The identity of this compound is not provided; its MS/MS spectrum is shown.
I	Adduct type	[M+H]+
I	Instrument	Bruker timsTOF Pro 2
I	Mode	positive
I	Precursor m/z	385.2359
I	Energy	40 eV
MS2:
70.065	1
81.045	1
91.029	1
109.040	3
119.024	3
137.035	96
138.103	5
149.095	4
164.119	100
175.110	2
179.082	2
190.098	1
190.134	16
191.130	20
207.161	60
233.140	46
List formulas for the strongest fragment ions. 233.140 C12H17N4O+, 207.161 C11H19N4+, 191.130 C10H15N4+, 190.134 C11H16N3+, 164.119 C9H14N3+, 138.103 C7H12N3+, 137.035 C6H5N2O2+, 119.024 C6H3N2O+. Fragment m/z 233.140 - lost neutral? C8H12N2O. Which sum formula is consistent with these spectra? C20H28N6O2. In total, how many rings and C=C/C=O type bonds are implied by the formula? 10. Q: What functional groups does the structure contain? aniline nitrogen; urea; pyridine; piperazine; pyrimidine. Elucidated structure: CC(C)Oc1ncccc1NC(=O)N1CCN(c2nccc(C(C)C)n2)CC1.
